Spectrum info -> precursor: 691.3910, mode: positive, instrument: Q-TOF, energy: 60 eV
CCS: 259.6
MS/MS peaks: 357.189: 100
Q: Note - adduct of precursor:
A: [2M+Na]+
Q: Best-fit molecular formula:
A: C17H26N4O3
